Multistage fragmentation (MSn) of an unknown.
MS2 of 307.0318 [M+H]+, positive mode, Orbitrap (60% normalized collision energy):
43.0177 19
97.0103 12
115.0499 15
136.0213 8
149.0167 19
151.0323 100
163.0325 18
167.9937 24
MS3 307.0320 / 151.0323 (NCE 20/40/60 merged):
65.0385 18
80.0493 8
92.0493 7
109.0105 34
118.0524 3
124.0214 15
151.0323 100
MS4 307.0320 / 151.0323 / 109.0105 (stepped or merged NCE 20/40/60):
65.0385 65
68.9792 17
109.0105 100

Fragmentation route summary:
C12H11N4O2S2+, minus C5H4N2O2S gives C7H7N2S+, minus CH2N2 gives C6H5S+
{"formula": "C12H10N4O2S2", "smiles": "Cc1nnc(SCC(=O)Nc2nc3ccccc3s2)o1"}
